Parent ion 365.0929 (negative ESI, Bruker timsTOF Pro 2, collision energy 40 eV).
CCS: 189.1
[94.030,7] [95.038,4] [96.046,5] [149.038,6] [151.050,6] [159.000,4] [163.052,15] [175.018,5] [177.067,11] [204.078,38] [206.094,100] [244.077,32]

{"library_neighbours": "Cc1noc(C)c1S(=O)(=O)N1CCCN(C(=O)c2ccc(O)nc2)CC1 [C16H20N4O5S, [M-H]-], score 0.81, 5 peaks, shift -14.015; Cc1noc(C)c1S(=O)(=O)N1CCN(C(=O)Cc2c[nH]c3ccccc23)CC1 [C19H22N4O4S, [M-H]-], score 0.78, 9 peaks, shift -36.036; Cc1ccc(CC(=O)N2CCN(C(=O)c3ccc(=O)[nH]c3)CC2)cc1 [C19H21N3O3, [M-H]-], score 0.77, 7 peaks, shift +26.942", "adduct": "[M-H]-", "neutral_mass": "366.0998", "formula": "C15H18N4O5S", "fragments": "244.077 C9H14N3O3S-; 206.094 C10H12N3O2-; 204.078 C10H10N3O2-; 177.067 C9H9N2O2-; 163.052 C8H7N2O2-", "groups": "amide, sulfonamide, pyridine, piperazine", "smiles": "Cc1noc(C)c1S(=O)(=O)N1CCN(C(=O)c2ccc(O)nc2)CC1", "name": "5-{4-[(3,5-dimethyl-1,2-oxazol-4-yl)sulfonyl]piperazine-1-carbonyl}pyridin-2-ol"}
